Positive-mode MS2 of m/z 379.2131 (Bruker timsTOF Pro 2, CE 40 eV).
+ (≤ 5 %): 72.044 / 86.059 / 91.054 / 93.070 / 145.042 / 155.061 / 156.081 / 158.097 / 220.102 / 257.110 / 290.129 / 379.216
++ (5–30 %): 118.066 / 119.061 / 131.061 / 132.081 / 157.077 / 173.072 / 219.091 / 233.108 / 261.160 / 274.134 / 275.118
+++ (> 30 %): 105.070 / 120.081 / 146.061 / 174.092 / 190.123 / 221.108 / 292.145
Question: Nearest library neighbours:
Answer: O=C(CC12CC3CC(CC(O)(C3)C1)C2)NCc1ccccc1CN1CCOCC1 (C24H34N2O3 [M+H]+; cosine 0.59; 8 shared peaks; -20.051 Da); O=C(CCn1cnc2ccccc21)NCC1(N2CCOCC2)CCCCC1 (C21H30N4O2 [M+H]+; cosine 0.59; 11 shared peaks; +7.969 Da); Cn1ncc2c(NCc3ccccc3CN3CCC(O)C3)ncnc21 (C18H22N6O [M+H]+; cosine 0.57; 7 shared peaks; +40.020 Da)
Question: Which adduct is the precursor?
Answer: [M+H]+
Question: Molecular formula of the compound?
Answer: C22H26N4O2
Question: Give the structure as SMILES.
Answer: O=C(CCn1cnc2ccccc21)NCc1ccccc1CN1CCOCC1
Question: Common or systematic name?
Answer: 3-(1H-1,3-benzodiazol-1-yl)-N-({2-[(morpholin-4-yl)methyl]phenyl}methyl)propanamide
